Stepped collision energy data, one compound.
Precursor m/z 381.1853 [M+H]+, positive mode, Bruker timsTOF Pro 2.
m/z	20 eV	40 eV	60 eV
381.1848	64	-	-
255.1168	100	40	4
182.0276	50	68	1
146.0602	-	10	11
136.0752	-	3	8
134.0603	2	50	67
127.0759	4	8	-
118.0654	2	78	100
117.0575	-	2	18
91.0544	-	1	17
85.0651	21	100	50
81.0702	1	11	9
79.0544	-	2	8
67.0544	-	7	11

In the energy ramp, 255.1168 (C12H19N2O2S+) starts as the base peak and 118.0654 (C8H8N+) ends as it.
Which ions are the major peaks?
255.1168 C12H19N2O2S+, 182.0276 C8H8NO2S+, 146.0602 C9H8NO+, 134.0603 C8H8NO+, 118.0654 C8H8N+, 117.0575 C8H7N+, 91.0544 C7H7+, 85.0651 C5H9O+
What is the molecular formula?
C19H28N2O4S
Can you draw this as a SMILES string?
CCN(CC)S(=O)(=O)c1ccc2c(c1)CCN2C(=O)CC1CCCCO1
